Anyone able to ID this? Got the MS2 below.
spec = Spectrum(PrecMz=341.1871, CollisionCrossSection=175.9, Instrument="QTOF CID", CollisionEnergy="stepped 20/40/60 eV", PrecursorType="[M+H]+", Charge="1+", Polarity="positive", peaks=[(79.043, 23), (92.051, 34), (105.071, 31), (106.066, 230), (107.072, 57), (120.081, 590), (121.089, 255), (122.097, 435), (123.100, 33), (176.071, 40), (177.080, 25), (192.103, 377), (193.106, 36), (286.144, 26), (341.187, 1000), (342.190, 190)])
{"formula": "C20H24N2O3", "name": "1-(6,7-dimethoxy-1,2,3,4-tetrahydroisoquinolin-2-yl)-2-methyl-2-(pyridin-3-yl)propan-1-one", "smiles": "c1(C(C)(C)C(=O)N2CCc3cc(OC)c(OC)cc3C2)cccnc1"}
